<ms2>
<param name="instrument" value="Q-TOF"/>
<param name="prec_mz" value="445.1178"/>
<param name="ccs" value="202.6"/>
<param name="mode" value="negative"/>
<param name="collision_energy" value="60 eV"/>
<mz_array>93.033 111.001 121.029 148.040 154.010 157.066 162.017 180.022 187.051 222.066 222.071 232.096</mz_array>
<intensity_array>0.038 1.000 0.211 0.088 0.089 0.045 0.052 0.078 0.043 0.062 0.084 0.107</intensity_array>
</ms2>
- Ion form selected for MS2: [M+HCOO]-
- Which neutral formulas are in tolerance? C14H20F4N4O3S (+0.9 ppm), C21H21ClN2O4 (+1.5 ppm), C10H19F6N6O2P (-3.8 ppm), C17H22F5O3P (-7.7 ppm); 184 CHNOPSFCl formulas within 10 ppm
- Formula: C21H21ClN2O4
- Predicted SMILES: O=C(NCc1ccc2c(c1)OCO2)C1CCCN(C(=O)c2ccc(Cl)cc2)C1
